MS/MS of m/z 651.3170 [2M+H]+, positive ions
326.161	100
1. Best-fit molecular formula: C17H19N5O2
2. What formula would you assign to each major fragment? 326.161 C17H20N5O2+
3. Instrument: Bruker timsTOF Pro 2
4. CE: 20 eV
5. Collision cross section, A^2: 229.5
